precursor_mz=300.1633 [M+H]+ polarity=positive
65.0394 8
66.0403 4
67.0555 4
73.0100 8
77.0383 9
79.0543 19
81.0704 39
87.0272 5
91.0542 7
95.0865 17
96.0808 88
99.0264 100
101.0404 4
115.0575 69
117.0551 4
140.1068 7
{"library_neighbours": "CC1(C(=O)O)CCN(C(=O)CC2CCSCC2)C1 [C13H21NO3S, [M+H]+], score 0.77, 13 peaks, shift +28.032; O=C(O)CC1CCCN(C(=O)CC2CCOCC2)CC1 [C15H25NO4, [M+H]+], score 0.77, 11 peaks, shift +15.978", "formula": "C15H25NO3S", "fragments": "115.0575 C6H11S+; 99.0264 C5H7S+; 96.0808 C6H10N+; 95.0865 C7H11+; 81.0704 C6H9+; 79.0543 C6H7+; 77.0383 C6H5+; 65.0394 C5H5+", "smiles": "O=C(O)CCC1CCCN(C(=O)CC2CCSCC2)C1", "instrument": "Bruker timsTOF Pro 2", "collision_energy": "60 eV", "ccs": "170.3"}
